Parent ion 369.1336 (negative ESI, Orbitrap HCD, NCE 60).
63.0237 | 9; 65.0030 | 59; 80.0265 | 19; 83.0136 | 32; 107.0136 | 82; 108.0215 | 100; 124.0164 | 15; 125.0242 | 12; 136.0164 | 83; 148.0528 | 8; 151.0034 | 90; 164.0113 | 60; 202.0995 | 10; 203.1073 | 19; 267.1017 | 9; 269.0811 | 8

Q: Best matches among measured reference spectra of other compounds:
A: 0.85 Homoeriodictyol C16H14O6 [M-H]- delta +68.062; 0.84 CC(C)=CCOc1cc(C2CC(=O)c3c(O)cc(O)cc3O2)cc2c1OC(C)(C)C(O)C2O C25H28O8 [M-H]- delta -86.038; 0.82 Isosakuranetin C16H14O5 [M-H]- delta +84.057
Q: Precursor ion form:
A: [M-H]-
Q: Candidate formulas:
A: C14H25ClF2N4OS (+0.8 ppm), C21H22O6 (-2.1 ppm), C14H19FN6O5 (+2.1 ppm), C10H23F4N4O4P (+4.2 ppm); 47 CHNOPSFCl formulas within 5 ppm
Q: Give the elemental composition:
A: C21H22O6
Q: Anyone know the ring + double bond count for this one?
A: 11
Q: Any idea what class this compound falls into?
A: Flavonoids / Flavans
Q: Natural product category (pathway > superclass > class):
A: Shikimates and Phenylpropanoids > Isoflavonoids
Q: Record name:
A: 5'-Prenylhomoeriodictyol
Q: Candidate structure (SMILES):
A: COc1cc(C2CC(=O)c3c(O)cc(O)cc3O2)cc(CC=C(C)C)c1O
